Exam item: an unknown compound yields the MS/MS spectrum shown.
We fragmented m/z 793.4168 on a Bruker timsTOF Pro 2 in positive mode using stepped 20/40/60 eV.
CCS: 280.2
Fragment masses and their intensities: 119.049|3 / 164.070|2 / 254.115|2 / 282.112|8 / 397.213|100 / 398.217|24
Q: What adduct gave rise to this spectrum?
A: [2M+H]+
Q: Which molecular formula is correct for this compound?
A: C23H28N2O4
Q: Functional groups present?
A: amide; tertiary amine; benzene ring; morpholine
Q: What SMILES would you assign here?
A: CC1CN(Cc2ccc(C(=O)NCc3ccc4c(c3)OCCO4)cc2)CC(C)O1
